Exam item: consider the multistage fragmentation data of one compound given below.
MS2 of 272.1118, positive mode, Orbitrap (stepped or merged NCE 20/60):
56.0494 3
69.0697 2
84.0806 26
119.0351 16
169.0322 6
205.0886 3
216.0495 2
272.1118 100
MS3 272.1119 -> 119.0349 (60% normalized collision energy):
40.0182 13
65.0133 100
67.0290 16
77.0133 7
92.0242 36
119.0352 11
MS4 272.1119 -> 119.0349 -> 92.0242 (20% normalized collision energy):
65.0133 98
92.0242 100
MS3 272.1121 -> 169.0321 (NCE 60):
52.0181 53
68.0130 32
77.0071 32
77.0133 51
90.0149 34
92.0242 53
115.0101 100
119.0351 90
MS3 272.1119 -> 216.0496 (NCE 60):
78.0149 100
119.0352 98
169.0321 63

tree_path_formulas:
C11H13F3N5+ -(C6H10F3N)-> C5H3N4+ -(CHN)-> C4H2N3+
C11H13F3N5+ -(C5H10FN)-> C6H3F2N4+
C11H13F3N5+ -(C4H8)-> C7H5F3N5+
Adduct	[M+H]+
Formula	C11H12F3N5
Name	6-(piperidin-1-yl)-2-(trifluoromethyl)-9H-purine
Smiles	FC(F)(F)c1nc(N2CCCCC2)c2[nH]cnc2n1
